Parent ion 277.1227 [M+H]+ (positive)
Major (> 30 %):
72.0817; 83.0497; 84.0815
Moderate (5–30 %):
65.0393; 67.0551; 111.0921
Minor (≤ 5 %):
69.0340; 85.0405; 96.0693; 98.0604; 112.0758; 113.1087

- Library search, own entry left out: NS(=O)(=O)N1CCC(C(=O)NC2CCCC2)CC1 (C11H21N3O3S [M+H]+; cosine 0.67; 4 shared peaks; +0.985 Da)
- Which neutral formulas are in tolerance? C11H20N2O4S (+3.8 ppm), C14H16F4O (+6.1 ppm), C12H21FN2S2 (+8.7 ppm); 24 CHNOPSFCl formulas within 10 ppm
- Predicted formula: C11H20N2O4S
- Which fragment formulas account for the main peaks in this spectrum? 111.0921 C6H11N2+; 96.0693 C5H8N2+; 85.0405 C3H5N2O+; 84.0815 C5H10N+; 83.0497 C5H7O+; 72.0817 C4H10N+; 67.0551 C5H7+; 65.0393 C5H5+
- Structure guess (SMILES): CC1(C)CNC(=O)C1NS(=O)(=O)CC1CCOC1
- Instrument: Bruker timsTOF Pro 2
- Which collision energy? 60 eV
